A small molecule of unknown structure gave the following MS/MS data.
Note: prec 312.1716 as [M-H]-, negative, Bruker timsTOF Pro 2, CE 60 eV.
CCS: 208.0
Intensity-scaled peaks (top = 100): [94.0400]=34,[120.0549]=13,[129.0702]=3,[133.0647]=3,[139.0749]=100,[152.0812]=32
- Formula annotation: C18H23N3O2
- Which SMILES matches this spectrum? COCCc1cc(NC(=O)CC2CC2c2ccccc2)n(C)n1
